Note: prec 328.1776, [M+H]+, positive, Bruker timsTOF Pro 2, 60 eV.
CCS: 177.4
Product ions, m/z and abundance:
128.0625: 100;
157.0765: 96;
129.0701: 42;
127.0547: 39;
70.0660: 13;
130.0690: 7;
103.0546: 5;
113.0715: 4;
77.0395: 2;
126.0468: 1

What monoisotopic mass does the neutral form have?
327.1695
What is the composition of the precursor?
C17H22N5O2+
Assigned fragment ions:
157.0765 C10H9N2+, 113.0715 C5H9N2O+, 70.0660 C4H8N+
Ion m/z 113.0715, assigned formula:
C5H9N2O+
Q: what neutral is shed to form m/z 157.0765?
C7H13N3O2
Is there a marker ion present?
77.0395 = phenyl; 70.0660 = pyrrolinium (proline/pyrrolidine immonium)
Give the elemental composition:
C17H21N5O2
Number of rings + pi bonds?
10
What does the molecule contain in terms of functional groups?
amide, urea, benzene ring, pyrrolidine, pyrazole
Proposed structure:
CN(Cc1cc(-c2ccccc2)[nH]n1)C(=O)C1CCCN1C(N)=O
